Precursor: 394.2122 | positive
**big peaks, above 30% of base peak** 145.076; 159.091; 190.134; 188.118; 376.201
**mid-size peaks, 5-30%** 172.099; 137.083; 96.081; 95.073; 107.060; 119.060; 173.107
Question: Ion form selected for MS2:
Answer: [M+H]+
Question: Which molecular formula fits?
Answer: C23H27N3O3
Question: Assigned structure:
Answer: CC1(C)Cc2cccc(OCC(=O)N3CCC4CN(c5ccccn5)CC43)c2O1
Question: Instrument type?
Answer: Orbitrap ID-X
Question: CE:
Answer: 45% (normalized)
